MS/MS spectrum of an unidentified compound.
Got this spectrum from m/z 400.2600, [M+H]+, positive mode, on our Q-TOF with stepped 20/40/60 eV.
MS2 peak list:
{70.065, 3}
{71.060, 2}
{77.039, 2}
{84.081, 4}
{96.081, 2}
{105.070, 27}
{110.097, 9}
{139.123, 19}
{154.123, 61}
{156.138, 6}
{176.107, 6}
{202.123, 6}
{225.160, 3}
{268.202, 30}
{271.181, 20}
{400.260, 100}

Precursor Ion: C23H34N3O3+
Fragments: 268.202 C14H26N3O2+; 154.123 C9H16NO+; 105.070 C8H9+
Diagnostic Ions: 84.081 = tetrahydropyridinium (piperidine type)
Formula: C23H33N3O3
Groups: amide, lactam, tertiary amine, benzene ring, piperazine
Smiles: C1CCC(N2CCN(C(=O)Cc3cccc(C)c3)CC2)C(=O)N1C1CCOCC1
